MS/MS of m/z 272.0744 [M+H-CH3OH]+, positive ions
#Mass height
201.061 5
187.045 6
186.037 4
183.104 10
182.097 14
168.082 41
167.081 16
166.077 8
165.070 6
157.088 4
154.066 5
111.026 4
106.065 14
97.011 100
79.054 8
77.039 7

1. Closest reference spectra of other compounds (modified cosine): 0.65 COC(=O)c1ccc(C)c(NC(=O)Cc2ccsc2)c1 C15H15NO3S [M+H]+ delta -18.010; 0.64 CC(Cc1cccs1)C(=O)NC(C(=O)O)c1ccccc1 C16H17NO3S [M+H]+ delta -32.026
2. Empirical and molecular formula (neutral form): C16H17NO3S
3. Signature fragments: 77.039 = phenyl
4. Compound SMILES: COC(=O)c1ccc(C)c(NC(=O)CCc2cccs2)c1
5. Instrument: Bruker timsTOF Pro 2
6. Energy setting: 40 eV
7. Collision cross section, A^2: 159.1
